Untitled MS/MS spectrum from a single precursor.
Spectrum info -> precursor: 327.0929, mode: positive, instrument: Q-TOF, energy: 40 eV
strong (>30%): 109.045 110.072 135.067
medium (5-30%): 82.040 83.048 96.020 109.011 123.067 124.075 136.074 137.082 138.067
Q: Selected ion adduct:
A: [M+H]+
Q: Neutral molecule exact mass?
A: 326.0849
Q: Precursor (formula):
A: C13H16FN4O3S+
Q: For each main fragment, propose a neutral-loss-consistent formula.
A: 138.067 C6H8N3O+; 137.082 C6H9N4+; 110.072 C5H8N3+; 109.045 C7H6F+; 109.011 C6H5S+; 96.020 C3H2N3O+; 82.040 C3H4N3+
Q: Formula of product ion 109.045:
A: C7H6F+
Q: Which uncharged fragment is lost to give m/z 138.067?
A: C7H8FNO2S
Q: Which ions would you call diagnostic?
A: 109.045 = fluorobenzyl
Q: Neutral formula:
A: C13H15FN4O3S
Q: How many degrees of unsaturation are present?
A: 8
Q: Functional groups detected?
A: sulfonamide, benzene ring, aryl fluoride
Q: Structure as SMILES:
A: Cc1ccc(F)cc1S(=O)(=O)NC1CCOC1c1ncn[nH]1
